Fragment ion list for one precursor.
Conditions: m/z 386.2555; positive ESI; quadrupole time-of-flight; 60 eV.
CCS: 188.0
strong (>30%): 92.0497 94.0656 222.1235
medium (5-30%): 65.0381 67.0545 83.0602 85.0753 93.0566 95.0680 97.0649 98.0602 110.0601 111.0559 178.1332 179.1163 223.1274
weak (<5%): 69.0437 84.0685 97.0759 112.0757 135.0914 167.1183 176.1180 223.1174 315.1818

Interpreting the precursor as [M+H]+ gives M = 386.2555 - 1.0073, i.e. 385.2482 Da.
Elemental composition C21H31N5O2 (+1.2 ppm, RDBE 9), picked from 30 formulas within 10 ppm.
Peak-by-peak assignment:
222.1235 C11H16N3O2+, loss of C10H16N2
178.1332 C10H16N3+, loss of C11H16N2O2
111.0559 C5H7N2O+, loss of C16H25N3O
98.0602 C5H8NO+, loss of C16H24N4O
94.0656 C6H8N+, loss of C15H24N4O2
92.0497 C6H6N+, loss of C15H26N4O2
67.0545 C5H7+, loss of C16H25N5O2
Bond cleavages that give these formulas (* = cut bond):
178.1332 *N1CCN(Cc2cccnc2)CC1
98.0602 *C(=O)N1CCCC1
94.0656 *Cc1cccnc1
92.0497 *Cc1cccnc1
The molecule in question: 1-[(pyridin-3-yl)methyl]-4-[1-(pyrrolidine-1-carbonyl)piperidine-4-carbonyl]piperazine (C21H31N5O2), SMILES O=C(C1CCN(C(=O)N2CCCC2)CC1)N1CCN(Cc2cccnc2)CC1.
